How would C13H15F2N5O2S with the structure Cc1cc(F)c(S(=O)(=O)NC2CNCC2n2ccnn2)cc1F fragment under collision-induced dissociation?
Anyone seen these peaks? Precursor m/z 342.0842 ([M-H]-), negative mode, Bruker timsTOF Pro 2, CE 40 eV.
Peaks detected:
187.068;100
124.088;83 = C6H10N3-
127.036;64 = C7H5F2-
107.030;15 = C7H4F-
122.072;13 = C6H8N3-
206.009;13 = C7H6F2NO2S-
162.060;13
163.068;13
